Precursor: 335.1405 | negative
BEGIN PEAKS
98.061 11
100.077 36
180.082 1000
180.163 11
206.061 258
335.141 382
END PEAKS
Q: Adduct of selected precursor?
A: [M-H]-
Q: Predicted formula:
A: C20H20N2O3
Q: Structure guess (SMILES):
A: O=C(Nc1ccc2c(c1)Cc1ccccc1-2)C(=O)N1CCCC1CO
Q: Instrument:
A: Bruker timsTOF Pro 2
Q: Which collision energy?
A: 20 eV
Q: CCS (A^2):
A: 189.4
